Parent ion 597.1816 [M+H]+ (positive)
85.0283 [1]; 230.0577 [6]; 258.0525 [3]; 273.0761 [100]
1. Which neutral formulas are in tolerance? C27H32O15 (+0.3 ppm), C38H29O5P (-1.6 ppm), C19H30ClF5N8O4S (+4.0 ppm); 429 CHNOPSFCl formulas within 5 ppm
2. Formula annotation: C27H32O15
3. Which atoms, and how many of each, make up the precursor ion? C27H33O15+
4. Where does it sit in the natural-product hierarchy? Polyketides > Xanthones
5. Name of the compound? Isorubrofusarin-6-O-|A-gentiobioside
6. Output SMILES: COc1cc(OC2OC(COC3OC(CO)C(O)C(O)C3O)C(O)C(O)C2O)c2c(c1)cc(O)c1c(=O)cc(C)oc12
7. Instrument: Orbitrap ID-X
8. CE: NCE 60
